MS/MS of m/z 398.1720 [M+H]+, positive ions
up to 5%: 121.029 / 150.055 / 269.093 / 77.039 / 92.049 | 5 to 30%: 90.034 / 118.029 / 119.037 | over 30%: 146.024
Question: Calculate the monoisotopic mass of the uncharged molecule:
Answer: 397.1638
Question: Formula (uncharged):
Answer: C21H23N3O5
Question: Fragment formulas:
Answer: 150.055 C8H8NO2+, 146.024 C8H4NO2+, 121.029 C7H5O2+, 119.037 C7H5NO+, 118.029 C7H4NO+, 90.034 C6H4N+
Question: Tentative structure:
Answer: c1cc(NC(=O)c2noc3c2CCCC3)ccc1C(=O)N1CCC(C(=O)O)CC1
Question: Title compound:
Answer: 1-[4-(4,5,6,7-tetrahydro-1,2-benzoxazole-3-amido)benzoyl]piperidine-4-carboxylic acid
Question: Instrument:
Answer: Bruker timsTOF Pro 2
Question: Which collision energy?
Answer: 60 eV
Question: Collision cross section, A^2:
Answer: 208.0
